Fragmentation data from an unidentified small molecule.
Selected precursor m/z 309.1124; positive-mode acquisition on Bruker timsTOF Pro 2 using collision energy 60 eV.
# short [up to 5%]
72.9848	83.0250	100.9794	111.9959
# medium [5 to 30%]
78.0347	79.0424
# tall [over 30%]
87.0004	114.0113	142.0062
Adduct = [M+H]+
Precursor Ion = C14H18ClN4O2+
Fragments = 142.0062 C6H5ClNO+, 114.0113 C5H5ClN+, 78.0347 C5H4N+
Formula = C14H17ClN4O2
Rdbe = 8
Smiles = c1(C)noc(C2CCCN(C(=O)c3cc(Cl)cn3C)C2)n1
